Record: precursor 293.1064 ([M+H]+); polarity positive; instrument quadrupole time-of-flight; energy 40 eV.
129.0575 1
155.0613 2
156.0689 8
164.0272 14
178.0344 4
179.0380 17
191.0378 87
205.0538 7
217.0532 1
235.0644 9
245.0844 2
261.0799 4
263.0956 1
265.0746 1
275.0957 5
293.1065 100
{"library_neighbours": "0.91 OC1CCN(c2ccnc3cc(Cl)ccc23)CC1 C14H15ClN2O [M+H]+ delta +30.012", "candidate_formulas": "C12H18ClFN2O3 (+0.4 ppm), C15H17ClN2O2 (+4.3 ppm), C10H17FN4O3S (-4.8 ppm), C9H16N4O7 (-9.5 ppm); 42 CHNOPSFCl formulas within 10 ppm", "formula": "C15H17ClN2O2", "smiles": "C1C(CO)C(O)CCN1c1ccnc2ccc(Cl)cc12", "name": "1-(6-chloroquinolin-4-yl)-3-(hydroxymethyl)piperidin-4-ol"}
